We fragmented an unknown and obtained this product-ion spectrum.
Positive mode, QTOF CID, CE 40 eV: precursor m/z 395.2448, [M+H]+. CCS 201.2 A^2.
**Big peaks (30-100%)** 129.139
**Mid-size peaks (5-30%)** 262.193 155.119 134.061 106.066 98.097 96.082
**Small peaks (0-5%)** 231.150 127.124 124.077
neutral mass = 394.2369
formula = C23H30N4O2
rdbe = 11
smiles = CN(CC1CCCN(C(=O)c2[nH]ccc2C2CC2)C1)C(=O)c1[nH]ccc1C1CC1
